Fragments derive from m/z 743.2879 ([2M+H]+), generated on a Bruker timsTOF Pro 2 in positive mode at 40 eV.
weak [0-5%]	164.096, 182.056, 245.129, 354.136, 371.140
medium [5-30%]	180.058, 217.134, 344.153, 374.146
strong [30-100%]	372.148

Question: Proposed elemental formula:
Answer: C20H22ClN3O2
Question: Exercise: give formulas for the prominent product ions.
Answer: 344.153 C19H23ClN3O+; 217.134 C13H17N2O+; 180.058 C10H11ClN+
Question: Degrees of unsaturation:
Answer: 11
Question: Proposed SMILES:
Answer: CC(=O)Nc1ccc(NC2CCCN(c3ccccc3Cl)C2=O)cc1C
